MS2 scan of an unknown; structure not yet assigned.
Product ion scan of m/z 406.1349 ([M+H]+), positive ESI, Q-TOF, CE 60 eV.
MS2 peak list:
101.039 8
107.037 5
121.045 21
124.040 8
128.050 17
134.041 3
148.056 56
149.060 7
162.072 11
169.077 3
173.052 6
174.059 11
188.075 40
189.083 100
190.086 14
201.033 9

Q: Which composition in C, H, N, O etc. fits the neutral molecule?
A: C18H20FN5O3S
Q: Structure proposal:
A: CNS(=O)(=O)c1cc(C(=O)NC(c2cccc(F)c2)c2nccn2C)n(C)c1
